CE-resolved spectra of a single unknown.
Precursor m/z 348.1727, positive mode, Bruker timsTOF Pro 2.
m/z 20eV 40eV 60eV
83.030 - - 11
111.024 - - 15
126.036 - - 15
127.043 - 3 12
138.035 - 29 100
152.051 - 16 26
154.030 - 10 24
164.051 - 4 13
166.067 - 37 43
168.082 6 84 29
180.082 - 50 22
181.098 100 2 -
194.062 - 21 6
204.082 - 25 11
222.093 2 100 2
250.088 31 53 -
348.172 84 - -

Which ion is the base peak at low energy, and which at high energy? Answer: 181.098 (C9H13N2O2+) and 138.035 (C7H5FNO+), respectively.
Adduct: [M+H]+
Formula: C18H22FN3O3
Smiles: CC1CN(C(=O)CCc2nc(C(C)(C)C)no2)c2cccc(F)c2O1
